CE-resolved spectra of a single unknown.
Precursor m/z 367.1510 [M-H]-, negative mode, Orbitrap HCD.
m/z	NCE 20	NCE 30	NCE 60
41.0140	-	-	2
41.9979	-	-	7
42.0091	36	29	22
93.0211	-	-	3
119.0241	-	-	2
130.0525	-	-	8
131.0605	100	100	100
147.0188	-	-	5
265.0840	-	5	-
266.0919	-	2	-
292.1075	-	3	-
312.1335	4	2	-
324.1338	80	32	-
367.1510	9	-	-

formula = C18H20N6O3
smiles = COCCOc1cc(C(=O)NCc2nnnn2-c2ccc(C)cc2)ccn1
